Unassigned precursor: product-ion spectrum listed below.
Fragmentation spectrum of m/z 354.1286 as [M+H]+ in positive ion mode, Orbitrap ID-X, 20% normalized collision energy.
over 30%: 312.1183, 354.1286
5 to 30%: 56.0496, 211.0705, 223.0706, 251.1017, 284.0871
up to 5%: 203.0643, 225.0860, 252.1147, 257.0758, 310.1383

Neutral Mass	353.1209
Precursor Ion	C16H21FN3O3S+
Fragments	312.1183 C14H19FN3O2S+; 310.1383 C15H21FN3OS+; 284.0871 C12H15FN3O2S+; 251.1017 C13H16FN2S+; 223.0706 C11H12FN2S+; 211.0705 C10H12FN2S+; 203.0643 C11H11N2S+; 56.0496 C3H6N+
Neutral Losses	C2H2O (ketene) to 312.1183, CO2 (carbon dioxide) to 310.1383
Formula	C16H20FN3O3S
Rdbe	8
Class	Thiazinanes / Thiomorpholines
Groups	amide, aniline nitrogen, carbamate, thioether, benzene ring, aryl fluoride
Name	Sutezolid
Smiles	CC(=O)NCC1CN(c2ccc(N3CCSCC3)c(F)c2)C(=O)O1
